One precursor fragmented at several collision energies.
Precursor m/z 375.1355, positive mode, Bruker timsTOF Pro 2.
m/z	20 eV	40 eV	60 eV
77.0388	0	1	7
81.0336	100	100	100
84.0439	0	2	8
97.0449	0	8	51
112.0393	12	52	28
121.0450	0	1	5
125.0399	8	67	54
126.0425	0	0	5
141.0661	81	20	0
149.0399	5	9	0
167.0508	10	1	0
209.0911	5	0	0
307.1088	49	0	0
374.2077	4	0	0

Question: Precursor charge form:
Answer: [M+H]+
Question: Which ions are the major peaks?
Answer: 307.1088 C15H16FN2O4+; 141.0661 C6H9N2O2+; 112.0393 C5H6NO2+; 97.0449 C6H6F+; 81.0336 C5H5O+
Question: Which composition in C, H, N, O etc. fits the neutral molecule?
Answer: C19H19FN2O5
Question: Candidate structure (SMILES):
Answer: O=C(O)CC(NC(=O)C1CC(=O)N(Cc2ccco2)C1)c1ccc(F)cc1
Question: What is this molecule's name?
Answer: 3-(4-fluorophenyl)-3-({1-[(furan-2-yl)methyl]-5-oxopyrrolidin-3-yl}formamido)propanoic acid
